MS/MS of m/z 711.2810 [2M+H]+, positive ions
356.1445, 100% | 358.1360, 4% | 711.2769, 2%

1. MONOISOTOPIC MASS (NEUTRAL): 355.1366
2. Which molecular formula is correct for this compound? C16H22FN3O3S
3. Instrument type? Bruker timsTOF Pro 2
4. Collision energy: 20 eV
5. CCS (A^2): 245.4
